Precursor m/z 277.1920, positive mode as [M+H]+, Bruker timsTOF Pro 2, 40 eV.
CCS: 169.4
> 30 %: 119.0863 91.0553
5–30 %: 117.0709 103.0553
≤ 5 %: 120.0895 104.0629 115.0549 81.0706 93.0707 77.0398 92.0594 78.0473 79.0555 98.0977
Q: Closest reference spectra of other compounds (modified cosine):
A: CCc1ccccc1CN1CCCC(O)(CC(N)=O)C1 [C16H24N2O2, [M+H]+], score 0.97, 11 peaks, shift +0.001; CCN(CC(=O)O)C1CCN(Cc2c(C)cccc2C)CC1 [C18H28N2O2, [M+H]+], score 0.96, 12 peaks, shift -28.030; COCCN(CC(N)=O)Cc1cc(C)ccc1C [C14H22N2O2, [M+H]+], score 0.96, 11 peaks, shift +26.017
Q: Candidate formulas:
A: C13H25FN2O3 (-0.7 ppm), C9H24N8S (+0.9 ppm), C16H24N2O2 (+3.4 ppm), C11H22F2N6 (-9.7 ppm); 9 CHNOPSFCl formulas within 10 ppm
Q: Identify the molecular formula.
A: C16H24N2O2
Q: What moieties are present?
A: alcohol, urea, benzene ring
Q: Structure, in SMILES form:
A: CCc1ccccc1CNC(=O)NC1CCC(O)CC1
